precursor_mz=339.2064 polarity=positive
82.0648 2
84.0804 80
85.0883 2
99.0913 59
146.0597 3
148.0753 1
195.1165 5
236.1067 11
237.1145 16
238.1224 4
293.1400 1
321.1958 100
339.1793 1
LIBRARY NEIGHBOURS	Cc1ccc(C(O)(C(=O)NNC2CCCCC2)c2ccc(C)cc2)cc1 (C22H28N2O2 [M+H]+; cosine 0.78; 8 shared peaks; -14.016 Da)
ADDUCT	[M+H]+
FORMULA	C21H26N2O2
NEUTRAL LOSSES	H2O (water) to 321.1958
RDBE	10
CLASS	Diphenylmethanes
GROUPS	amide, alcohol, benzene ring, piperidine
SMILES	Cc1cccc(C(O)(C(=O)NN2CCCCC2)c2cccc(C)c2)c1
INSTRUMENT	Orbitrap ID-X
COLLISION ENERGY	NCE 20
